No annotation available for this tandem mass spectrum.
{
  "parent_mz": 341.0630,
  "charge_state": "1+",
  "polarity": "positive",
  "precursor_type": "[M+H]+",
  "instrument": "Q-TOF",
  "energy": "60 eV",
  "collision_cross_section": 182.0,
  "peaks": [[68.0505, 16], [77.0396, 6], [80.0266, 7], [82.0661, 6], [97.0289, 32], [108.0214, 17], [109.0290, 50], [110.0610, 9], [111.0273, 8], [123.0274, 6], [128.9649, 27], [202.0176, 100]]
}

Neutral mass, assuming [M+H]+: 341.0630 - 1.0073 = 340.0557 Da.
120 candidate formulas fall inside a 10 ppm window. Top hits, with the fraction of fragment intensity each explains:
C11H17FN2O5S2 -1.7 ppm, 100%
C14H16N2O4S2 +1.7 ppm, 100%
C11H12ClF3N4O3 +2.1 ppm, 100%
Tie-break: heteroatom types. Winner C14H16N2O4S2 (+1.7 ppm, RDBE 8); runner-up C11H17FN2O5S2 needs more element kinds.
Subformula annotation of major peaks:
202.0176 C7H8NO4S+, loss of C7H9NS
110.0610 C6H8NO+, loss of C8H9NO3S2
109.0290 C6H5O2+, loss of C8H12N2O2S2
108.0214 C6H4O2+, loss of C8H13N2O2S2
68.0505 C4H6N+, loss of C10H11NO4S2
Fragment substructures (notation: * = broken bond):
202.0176 *C(=O)c1cc(S(=O)(=O)NC)oc1C
109.0290 *C(=O)c1cc(*)oc1C
108.0214 *C(=O)c1cc(*)oc1C
Candidate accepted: CNS(=O)(=O)c1cc(C(=O)N2CCc3sccc3C2)c(C)o1, C14H16N2O4S2.
